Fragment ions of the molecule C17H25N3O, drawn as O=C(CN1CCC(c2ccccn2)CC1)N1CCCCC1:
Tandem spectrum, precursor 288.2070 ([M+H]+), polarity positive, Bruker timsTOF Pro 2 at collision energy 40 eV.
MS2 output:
m/z (Th)	70.0657	80.0499	94.0656	96.0811	117.0573	118.0654	132.0811	144.0811	146.0968	147.0917	175.1234
int	6	2	2	10	5	6	66	7	16	4	100
ion	C4H8N+	C5H6N+	C6H8N+	C6H10N+	C8H7N+	C8H8N+	C9H10N+	C10H10N+	C10H12N+	C9H11N2+	C11H15N2+
CCS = 170.5
